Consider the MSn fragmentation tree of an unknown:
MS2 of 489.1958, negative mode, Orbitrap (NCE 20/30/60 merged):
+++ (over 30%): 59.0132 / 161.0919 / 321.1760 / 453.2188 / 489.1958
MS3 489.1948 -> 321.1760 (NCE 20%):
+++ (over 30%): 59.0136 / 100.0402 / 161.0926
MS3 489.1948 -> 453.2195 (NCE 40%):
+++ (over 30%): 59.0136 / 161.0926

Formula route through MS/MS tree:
C17H34ClN4O10- -(C5H9ClO4)-> C12H25N4O6-
C17H34ClN4O10- -(ClH)-> C17H33N4O10-
Question: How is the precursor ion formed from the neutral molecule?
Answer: [M+Cl]-
Question: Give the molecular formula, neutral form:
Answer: C17H34N4O10
Question: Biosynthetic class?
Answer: Carbohydrates / Polyols
Question: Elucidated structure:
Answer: NCC1OC(OC2C(N)CC(N)C(O)C2OC2OC(CO)C(O)C2O)C(N)C(O)C1O
Question: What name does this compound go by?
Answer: ribostamycin
Question: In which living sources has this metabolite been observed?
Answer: Streptomyces ribosidificus, Streptomyces fradiae
